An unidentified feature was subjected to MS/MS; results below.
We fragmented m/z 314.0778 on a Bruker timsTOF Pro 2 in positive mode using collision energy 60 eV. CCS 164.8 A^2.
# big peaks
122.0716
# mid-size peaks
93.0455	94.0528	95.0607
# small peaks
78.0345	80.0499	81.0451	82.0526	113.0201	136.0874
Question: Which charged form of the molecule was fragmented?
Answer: [M+H]+
Question: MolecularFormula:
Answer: C13H13F2N3O2S
Question: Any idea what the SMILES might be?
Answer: CCN(c1ccc(C)nn1)S(=O)(=O)c1ccc(F)c(F)c1
Question: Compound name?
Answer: N-ethyl-3,4-difluoro-N-(6-methylpyridazin-3-yl)benzene-1-sulfonamide
